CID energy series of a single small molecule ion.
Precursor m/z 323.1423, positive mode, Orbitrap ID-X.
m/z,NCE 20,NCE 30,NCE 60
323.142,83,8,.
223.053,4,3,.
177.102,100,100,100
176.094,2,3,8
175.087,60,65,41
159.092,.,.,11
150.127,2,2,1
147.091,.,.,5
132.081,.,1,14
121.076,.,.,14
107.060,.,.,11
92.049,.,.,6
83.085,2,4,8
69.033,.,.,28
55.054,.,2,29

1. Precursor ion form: [M+H]+
2. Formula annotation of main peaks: 177.102 C10H13N2O+, 175.087 C10H11N2O+, 159.092 C10H11N2+, 132.081 C9H10N+, 121.076 C7H9N2+, 107.060 C6H7N2+, 69.033 C4H5O+, 55.054 C4H7+
3. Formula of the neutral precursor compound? C16H22N2O3S
4. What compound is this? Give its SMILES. O=C1CCCN1c1ccc(NS(=O)(=O)C2CCCCC2)cc1
